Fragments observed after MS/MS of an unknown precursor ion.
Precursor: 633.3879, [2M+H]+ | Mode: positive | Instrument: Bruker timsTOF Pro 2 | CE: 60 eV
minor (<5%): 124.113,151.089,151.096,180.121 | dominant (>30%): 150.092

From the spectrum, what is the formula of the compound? C17H24N4O2. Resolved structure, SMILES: CCn1c(C)cc(C(=O)NCC2CCOC2c2cn[nH]c2)c1C.
